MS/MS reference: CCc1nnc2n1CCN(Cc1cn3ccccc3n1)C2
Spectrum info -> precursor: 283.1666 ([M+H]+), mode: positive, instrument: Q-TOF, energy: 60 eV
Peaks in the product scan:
mass/charge  relative abundance  Annotation
151.098  125  C7H11N4+
137.083  137  C6H9N4+
131.061  540  C8H7N2+
124.087  179  C6H10N3+
110.071  86  C5H8N3+
105.045  1000  C6H5N2+
96.056  94  C4H6N3+
78.034  406
CCS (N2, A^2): 159.7
